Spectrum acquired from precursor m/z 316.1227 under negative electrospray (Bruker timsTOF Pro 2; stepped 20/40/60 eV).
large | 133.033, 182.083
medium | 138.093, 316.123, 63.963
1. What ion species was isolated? [M-H]-
2. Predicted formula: C14H23NO5S
3. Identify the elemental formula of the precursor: C14H22NO5S-
4. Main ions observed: 182.083 C9H12NO3-; 138.093 C8H12NO-; 133.033 C5H9O2S-
5. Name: 1-[3-(cyclopentanesulfonyl)propanoyl]piperidine-3-carboxylic acid
6. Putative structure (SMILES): O=C(O)C1CCCN(C(=O)CCS(=O)(=O)C2CCCC2)C1
